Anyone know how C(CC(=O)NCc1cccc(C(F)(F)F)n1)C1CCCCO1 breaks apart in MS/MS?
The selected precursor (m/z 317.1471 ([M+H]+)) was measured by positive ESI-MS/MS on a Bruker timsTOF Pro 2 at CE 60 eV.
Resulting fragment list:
dominant (> 30 %): m/z 160.0379 [C7H5F3N+]
intermediate (5–30 %): m/z 77.0395, 79.0552, 81.0710 [C6H9+], 85.0294 [C4H5O2+], 95.0863 [C7H11+], 97.0656 [C6H9O+], 110.0410, 123.0812, 133.0268, 140.0316, 177.0643 [C7H8F3N2+], 178.0482
minor (≤ 5 %): m/z 91.0552, 93.0705, 148.0361 [C6H5F3N+]
